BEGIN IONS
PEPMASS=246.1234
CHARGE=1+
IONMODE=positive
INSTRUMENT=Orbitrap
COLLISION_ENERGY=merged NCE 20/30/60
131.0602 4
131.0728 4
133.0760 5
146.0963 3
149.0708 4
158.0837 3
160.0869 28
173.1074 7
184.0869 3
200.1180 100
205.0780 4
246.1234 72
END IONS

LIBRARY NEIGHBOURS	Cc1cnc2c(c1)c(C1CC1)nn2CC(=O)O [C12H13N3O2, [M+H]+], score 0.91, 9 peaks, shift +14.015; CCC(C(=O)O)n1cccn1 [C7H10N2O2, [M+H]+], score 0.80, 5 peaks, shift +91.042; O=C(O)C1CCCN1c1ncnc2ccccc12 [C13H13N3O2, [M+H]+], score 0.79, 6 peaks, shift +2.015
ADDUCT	[M+H]+
NEUTRAL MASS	245.1164
FORMULA	C13H15N3O2
FRAGMENTS	200.1180 C12H14N3+, 160.0869 C9H10N3+, 158.0837 C10H10N2+, 131.0602 C8H7N2+
SMILES	Cc1cc(C)c2c(C3CC3)nn(CC(=O)O)c2n1
